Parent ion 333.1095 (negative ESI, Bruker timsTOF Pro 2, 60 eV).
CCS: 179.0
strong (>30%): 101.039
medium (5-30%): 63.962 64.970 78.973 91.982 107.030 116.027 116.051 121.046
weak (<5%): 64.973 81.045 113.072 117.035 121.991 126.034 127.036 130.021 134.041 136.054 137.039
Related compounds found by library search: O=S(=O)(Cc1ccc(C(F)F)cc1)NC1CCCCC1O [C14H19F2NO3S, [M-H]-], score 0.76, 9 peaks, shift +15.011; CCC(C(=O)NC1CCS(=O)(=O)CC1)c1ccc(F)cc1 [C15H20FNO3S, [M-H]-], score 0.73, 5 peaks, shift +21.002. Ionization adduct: [M-H]-. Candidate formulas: C14H20F2N2O3S (+1.5 ppm), C8H21F2N6O2PS (+4.6 ppm), C11H22Cl2F2N4O (+8.7 ppm), C8H21Cl2FN8O (-9.5 ppm); 77 CHNOPSFCl formulas within 10 ppm. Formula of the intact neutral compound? C14H20F2N2O3S. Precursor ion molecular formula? C14H19F2N2O3S-. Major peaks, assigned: 137.039 C3H9N2O2S-; 121.046 C8H6F-; 107.030 C7H4F-; 101.039 C8H5-; 91.982 CH2NO2S-; 78.973 HNO2S-; 64.970 HO2S-; 63.962 O2S-. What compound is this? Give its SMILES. O=S(=O)(Cc1ccc(C(F)F)cc1)NCC1CN(C)CCO1.
